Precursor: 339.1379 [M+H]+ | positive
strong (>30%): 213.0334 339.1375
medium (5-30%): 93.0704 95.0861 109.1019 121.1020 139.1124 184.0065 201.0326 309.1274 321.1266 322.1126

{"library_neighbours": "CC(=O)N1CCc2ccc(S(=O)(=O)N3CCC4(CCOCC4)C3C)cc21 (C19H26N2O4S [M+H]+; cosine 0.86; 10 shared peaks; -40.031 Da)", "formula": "C16H22N2O4S", "fragments": "322.1126 C16H20NO4S+; 201.0326 C7H9N2O3S+; 184.0065 C7H6NO3S+; 139.1124 C9H15O+; 121.1020 C9H13+; 109.1019 C8H13+; 95.0861 C7H11+; 93.0704 C7H9+", "neutral_losses": "H3N (ammonia) to 322.1126", "smiles": "CC1N(S(=O)(=O)c2cccc(C(N)=O)c2)CCC12CCOCC2", "instrument": "Bruker timsTOF Pro 2", "collision_energy": "20 eV", "ccs": "176.5"}
